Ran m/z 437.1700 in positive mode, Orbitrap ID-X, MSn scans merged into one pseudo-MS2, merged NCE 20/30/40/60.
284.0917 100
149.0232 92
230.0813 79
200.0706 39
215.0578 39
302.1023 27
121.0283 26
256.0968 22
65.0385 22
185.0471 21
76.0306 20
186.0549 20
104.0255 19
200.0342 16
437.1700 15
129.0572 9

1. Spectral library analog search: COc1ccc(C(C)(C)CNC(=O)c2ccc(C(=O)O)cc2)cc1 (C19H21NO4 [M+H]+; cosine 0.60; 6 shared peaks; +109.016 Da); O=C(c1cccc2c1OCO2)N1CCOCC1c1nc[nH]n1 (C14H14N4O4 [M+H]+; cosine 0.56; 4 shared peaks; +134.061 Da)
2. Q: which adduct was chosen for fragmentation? [M+H]+
3. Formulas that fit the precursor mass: C20H28F3O5P (+0.2 ppm), C15H30ClFN2O9 (+0.8 ppm), C24H24N2O6 (-1.6 ppm), C15H26F2N8OS2 (-2.7 ppm), C17H29FN4O4S2 (+3.0 ppm); 106 CHNOPSFCl formulas within 5 ppm
4. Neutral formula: C24H24N2O6
5. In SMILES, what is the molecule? COc1ccc(NC(=O)c2cccc(C(=O)Nc3ccc(OC)cc3OC)c2)c(OC)c1
